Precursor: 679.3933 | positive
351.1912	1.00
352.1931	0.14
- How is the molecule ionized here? [2M+Na]+
- Which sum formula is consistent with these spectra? C17H24N6O
- MS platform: Bruker timsTOF Pro 2
- Which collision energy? 40 eV
- CCS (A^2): 257.7
